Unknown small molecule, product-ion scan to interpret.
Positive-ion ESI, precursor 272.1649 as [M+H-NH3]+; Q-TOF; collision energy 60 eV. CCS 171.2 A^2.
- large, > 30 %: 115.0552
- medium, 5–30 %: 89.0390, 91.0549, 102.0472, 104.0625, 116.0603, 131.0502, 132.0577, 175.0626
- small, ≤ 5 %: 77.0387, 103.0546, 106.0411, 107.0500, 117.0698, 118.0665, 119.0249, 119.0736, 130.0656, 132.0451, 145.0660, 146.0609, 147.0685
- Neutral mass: 288.1838
- Looking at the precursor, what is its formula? C17H22NO2+
- Identify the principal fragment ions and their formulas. 175.0626 C10H9NO2+, 132.0577 C9H8O+, 131.0502 C9H7O+, 115.0552 C9H7+, 104.0625 C8H8+, 102.0472 C8H6+, 91.0549 C7H7+, 89.0390 C7H5+
- What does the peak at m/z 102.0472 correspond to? C8H6+
- What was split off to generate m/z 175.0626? C7H13
- Notable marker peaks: 91.0549 = benzyl/tropylium
- State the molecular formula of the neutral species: C17H24N2O2
- Unsaturation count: 7
- List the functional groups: amide, methoxy, primary amine, benzene ring
- Structure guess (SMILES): c12c(OC)cccc1C(N)(C(=O)NC1CC(C)(C)C1)CC2
